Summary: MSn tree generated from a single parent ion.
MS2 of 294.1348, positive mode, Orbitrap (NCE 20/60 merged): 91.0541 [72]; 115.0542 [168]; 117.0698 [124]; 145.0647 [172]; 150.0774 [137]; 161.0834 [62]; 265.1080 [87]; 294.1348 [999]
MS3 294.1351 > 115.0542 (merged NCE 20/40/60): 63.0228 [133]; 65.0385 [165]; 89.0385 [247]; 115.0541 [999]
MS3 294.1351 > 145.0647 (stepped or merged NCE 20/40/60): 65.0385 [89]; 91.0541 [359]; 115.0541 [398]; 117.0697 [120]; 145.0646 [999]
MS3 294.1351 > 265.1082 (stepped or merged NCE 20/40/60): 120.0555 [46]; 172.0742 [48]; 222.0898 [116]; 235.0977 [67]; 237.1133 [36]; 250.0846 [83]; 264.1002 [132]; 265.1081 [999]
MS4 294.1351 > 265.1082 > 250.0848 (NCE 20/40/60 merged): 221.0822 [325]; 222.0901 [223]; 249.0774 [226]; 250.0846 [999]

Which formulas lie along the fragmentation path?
C16H16N5O+ -(C7H9N5O)-> C9H7+
C16H16N5O+ -(C6H7N5)-> C10H9O+
C16H16N5O+ -(CH3N)-> C15H13N4O+ -(CH3)-> C14H10N4O+
{"adduct": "[M+H-H2O]+", "formula": "C16H17N5O2", "smiles": "Cn1cnc2c(NCC(O)c3ccc4c(c3)CCO4)ncnc21"}
